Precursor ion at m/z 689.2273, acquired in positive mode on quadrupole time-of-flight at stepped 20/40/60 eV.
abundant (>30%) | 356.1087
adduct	[2M+Na]+
formula	C15H18F3NO4
